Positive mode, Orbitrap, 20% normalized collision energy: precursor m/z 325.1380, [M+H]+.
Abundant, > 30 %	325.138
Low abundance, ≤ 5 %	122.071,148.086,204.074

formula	C14H15F3N6
fragments	204.074 C8H9F3N3+, 148.086 C8H10N3+
rdbe	9
groups	piperazine; pyrimidine; trifluoromethyl
smiles	Cc1nc(N2CCN(c3cnccn3)CC2)cc(C(F)(F)F)n1
